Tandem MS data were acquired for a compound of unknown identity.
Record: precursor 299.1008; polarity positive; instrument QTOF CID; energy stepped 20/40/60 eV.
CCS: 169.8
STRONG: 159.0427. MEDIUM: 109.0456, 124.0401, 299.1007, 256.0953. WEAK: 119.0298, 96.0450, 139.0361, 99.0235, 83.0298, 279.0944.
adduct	[M+H]+
formula	C14H13F3N2O2
smiles	CCc1nc(C(=O)NCc2cccc(C(F)(F)F)c2)co1
